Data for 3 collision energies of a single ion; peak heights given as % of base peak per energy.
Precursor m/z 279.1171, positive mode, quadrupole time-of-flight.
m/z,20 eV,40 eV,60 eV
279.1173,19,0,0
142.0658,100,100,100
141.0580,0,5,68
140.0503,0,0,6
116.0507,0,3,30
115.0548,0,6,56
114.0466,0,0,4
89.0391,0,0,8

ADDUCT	[M+H]+
FRAGMENTS	142.0658 C10H8N+; 141.0580 C10H7N+
FORMULA	C14H18N2O2S
SMILES	CCCS(=O)(=O)N(C)Cc1cccc2cccnc12
NAME	N-methyl-N-[(quinolin-8-yl)methyl]propane-1-sulfonamide
